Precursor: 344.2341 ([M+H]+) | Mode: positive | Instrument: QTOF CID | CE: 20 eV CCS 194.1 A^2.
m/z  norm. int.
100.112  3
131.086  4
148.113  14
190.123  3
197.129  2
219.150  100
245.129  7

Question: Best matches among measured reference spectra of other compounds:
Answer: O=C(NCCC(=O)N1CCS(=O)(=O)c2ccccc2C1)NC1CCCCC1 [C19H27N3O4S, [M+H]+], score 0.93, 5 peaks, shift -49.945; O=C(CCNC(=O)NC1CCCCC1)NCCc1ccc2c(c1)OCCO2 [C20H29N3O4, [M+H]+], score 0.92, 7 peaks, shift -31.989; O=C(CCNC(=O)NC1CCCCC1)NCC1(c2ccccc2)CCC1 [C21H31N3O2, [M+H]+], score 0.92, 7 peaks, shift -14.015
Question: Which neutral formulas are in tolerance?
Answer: C15H32F3N3S (-0.2 ppm), C13H29N9S (+0.5 ppm), C20H29N3O2 (+2.5 ppm), C15H27F2N7 (-8.1 ppm), C17H30F5N (-8.8 ppm); 20 CHNOPSFCl formulas within 10 ppm
Question: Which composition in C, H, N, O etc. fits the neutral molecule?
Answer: C20H29N3O2
Question: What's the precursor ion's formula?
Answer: C20H30N3O2+
Question: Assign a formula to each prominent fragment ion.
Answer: 245.129 C14H17N2O2+, 219.150 C13H19N2O+, 148.113 C10H14N+
Question: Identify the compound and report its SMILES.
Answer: O=C(CCNC(=O)NC1CCCCC1)NCC1(c2ccccc2)CC1
